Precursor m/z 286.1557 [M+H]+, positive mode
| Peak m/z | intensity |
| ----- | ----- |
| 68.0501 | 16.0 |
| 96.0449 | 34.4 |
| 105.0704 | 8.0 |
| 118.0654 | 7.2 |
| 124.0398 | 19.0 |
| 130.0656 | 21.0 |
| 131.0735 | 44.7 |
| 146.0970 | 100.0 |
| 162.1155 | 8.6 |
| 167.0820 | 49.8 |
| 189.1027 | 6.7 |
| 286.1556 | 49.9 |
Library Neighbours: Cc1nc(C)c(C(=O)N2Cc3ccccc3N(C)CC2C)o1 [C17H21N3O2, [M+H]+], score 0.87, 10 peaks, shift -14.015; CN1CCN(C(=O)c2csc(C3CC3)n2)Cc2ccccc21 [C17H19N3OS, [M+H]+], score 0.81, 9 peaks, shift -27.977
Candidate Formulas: C16H19N3O2 (+2.4 ppm), C15H24ClNO2 (-4.0 ppm), C13H23ClF3N (+4.6 ppm), C9H24FN5S2 (+9.5 ppm); 20 CHNOPSFCl formulas within 10 ppm
Formula: C16H19N3O2
Fragments: 167.0820 C8H11N2O2+, 146.0970 C10H12N+, 131.0735 C9H9N+
Smiles: Cc1nc(C)c(C(=O)N2CCN(C)c3ccccc3C2)o1
Instrument: Bruker timsTOF Pro 2
Collision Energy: stepped 20/40/60 eV
Ccs: 170.6
